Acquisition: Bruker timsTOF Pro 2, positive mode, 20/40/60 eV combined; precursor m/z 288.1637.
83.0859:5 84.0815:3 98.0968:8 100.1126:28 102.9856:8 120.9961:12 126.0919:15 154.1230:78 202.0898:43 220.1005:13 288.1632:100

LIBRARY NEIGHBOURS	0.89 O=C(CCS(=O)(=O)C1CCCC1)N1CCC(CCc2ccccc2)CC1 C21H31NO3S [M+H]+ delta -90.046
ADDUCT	[M+H]+
NEUTRAL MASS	287.1555
FORMULA	C14H25NO3S
GROUPS	amide; sulfone; piperidine
SMILES	CC1CCCN(C(=O)CCS(=O)(=O)C2CCCC2)C1
